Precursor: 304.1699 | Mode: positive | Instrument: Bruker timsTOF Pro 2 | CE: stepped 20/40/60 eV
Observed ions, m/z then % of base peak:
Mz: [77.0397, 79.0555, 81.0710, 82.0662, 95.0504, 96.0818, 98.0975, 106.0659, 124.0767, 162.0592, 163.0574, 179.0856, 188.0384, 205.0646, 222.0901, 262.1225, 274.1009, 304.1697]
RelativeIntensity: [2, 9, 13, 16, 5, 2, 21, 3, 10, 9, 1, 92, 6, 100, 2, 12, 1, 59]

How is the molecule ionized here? [M+H]+. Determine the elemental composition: C13H25N3O3S. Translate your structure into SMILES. C=CCC(CC)NC(=O)N1CCC(CS(N)(=O)=O)CC1.
